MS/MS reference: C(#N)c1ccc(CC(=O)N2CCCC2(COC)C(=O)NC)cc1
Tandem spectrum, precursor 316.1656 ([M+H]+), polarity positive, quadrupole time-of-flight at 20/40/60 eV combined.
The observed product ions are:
# Large [over 30%]
114.0921 [C6H12NO+], 257.1291 [C15H17N2O2+]
# Medium [5 to 30%]
82.0662 [C5H8N+], 116.0502 [C8H6N+], 284.1399 [C16H18N3O2+], 285.1350
# Small [up to 5%]
89.0393 [C7H5+], 173.1290 [C8H17N2O2+]
